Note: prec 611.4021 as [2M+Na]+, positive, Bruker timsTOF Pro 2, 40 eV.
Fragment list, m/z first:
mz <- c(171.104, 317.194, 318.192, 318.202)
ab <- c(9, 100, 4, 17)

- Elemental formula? C15H26N4O2
- Name: 2-(methoxymethyl)-N-methyl-1-{[1-(propan-2-yl)-1H-pyrazol-3-yl]methyl}pyrrolidine-2-carboxamide
- Annotated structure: CNC(=O)C1(COC)CCCN1Cc1ccn(C(C)C)n1
